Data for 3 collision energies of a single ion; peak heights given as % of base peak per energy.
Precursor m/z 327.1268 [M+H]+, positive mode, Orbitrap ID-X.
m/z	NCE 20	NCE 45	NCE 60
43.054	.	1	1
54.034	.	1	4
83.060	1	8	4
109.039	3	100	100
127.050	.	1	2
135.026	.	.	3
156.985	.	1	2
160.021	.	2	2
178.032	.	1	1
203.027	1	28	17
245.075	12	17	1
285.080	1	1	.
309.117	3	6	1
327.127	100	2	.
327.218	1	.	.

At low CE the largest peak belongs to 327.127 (C17H19N4OS+); by high CE, 109.039 (C5H5N2O+) is largest.
FRAGMENTS	245.075 C13H13N2OS+, 203.027 C10H7N2OS+, 109.039 C5H5N2O+
FORMULA	C17H18N4OS
SMILES	CC(C)c1ccc(-c2csc(NC(=O)c3ccnn3C)n2)cc1
